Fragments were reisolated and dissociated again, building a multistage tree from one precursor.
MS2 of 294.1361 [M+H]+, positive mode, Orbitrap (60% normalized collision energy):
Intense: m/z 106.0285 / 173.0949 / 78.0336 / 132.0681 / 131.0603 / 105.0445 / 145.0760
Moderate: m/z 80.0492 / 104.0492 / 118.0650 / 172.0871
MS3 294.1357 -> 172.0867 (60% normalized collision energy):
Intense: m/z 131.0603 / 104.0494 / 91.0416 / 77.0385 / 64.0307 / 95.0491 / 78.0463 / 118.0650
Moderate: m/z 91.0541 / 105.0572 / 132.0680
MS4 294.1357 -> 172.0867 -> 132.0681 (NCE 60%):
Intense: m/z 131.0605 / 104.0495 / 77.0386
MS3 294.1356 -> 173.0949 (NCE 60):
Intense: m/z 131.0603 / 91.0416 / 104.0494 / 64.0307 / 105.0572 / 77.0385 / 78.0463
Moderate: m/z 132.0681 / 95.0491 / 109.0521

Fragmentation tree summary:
C16H16N5O+ -(C6H6N2O)-> C10H10N3+ -(C2H2N)-> C8H8N2+
C16H16N5O+ -(C6H5N2O)-> C10H11N3+
Formula	C16H15N5O
Smiles	Cc1nccn1-c1ccc(CNC(=O)c2cccnc2)cn1
